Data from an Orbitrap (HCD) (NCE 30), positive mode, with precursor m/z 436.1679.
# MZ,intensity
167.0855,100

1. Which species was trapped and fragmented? [M+H]+
2. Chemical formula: C24H25N3O3S
3. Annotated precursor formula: C24H26N3O3S+
4. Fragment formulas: 167.0855 C13H11+
5. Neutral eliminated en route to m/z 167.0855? C11H15N3O3S
6. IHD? 14
7. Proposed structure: Cc1ccc(N2CCCS2(=O)=O)cc1NC(=O)NC(c1ccccc1)c1ccccc1
